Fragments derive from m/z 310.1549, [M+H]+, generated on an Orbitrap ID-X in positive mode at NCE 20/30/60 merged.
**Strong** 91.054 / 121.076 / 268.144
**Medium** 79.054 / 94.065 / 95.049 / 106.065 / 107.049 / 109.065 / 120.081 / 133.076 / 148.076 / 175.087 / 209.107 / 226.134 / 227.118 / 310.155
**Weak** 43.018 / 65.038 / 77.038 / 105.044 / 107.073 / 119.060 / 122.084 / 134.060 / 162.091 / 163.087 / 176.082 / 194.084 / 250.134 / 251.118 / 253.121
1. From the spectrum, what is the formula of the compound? C18H19N3O2
2. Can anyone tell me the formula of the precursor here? C18H20N3O2+
3. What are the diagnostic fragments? 77.038 = phenyl
4. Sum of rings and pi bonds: 11
5. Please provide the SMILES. O=C(C)N(C(C)=O)c1ccc(N=Nc2ccccc2C)cc1C
6. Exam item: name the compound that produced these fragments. Diacetazotol
